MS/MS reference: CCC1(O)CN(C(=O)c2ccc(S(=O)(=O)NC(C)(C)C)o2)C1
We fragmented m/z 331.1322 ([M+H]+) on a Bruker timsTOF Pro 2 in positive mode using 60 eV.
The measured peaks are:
Product m/z | Relative intensity | annotation
----- | ----- | -----
173.9859 | 100 | C5H4NO4S+
111.0082 | 79 | 
141.9727 | 8 | C5H2O3S+
110.0240 | 7 | C5H4NO2+
96.0435 | 6 | C5H6NO+
105.0684 | 4 | 
129.0652 | 2 | 
128.0631 | 2 | 
110.0381 | 2 | 
CCS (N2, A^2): 182.1
